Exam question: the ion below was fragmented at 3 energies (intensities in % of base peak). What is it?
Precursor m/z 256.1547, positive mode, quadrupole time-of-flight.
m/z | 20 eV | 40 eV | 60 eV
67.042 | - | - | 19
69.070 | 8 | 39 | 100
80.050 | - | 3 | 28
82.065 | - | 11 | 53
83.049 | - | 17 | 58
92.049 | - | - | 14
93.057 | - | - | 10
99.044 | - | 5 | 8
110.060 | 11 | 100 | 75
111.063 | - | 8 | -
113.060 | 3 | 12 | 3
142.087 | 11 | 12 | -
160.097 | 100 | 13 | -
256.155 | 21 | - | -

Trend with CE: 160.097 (C7H14NO3+) dominant early, 69.070 (C5H9+) dominant late.
Adduct: [M+H]+
Fragments: 160.097 C7H14NO3+; 142.087 C7H12NO2+; 113.060 C6H9O2+; 110.060 C6H8NO+; 92.049 C6H6N+; 83.049 C5H7O+; 82.065 C5H8N+; 80.050 C5H6N+
Formula: C13H21NO4
Smiles: COCC1(C(=O)O)CCN(C(=O)C2CCCC2)C1
